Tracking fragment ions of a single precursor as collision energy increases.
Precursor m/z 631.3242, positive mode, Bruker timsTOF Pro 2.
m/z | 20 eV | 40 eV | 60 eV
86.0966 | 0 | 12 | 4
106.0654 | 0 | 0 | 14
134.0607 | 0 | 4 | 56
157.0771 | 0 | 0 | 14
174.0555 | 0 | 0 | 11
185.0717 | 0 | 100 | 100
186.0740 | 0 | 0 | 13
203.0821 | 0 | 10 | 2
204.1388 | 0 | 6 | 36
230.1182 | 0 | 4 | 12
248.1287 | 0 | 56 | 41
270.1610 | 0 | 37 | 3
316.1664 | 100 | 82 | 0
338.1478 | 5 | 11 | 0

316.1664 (C17H22N3O3+) dominates at low energy and 185.0717 (C11H9N2O+) at high energy.
Q: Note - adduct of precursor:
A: [2M+H]+
Q: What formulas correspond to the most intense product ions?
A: 316.1664 C17H22N3O3+; 270.1610 C16H20N3O+; 248.1287 C14H18NO3+; 230.1182 C14H16NO2+; 204.1388 C13H18NO+; 185.0717 C11H9N2O+; 174.0555 C10H8NO2+; 157.0771 C10H9N2+
Q: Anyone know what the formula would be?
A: C17H21N3O3
Q: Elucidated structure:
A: CCC(C)C(NC(=O)c1ccc(Cn2cccn2)cc1)C(=O)O
Q: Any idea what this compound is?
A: (2S,3S)-3-methyl-2-({4-[(1H-pyrazol-1-yl)methyl]phenyl}formamido)pentanoic acid
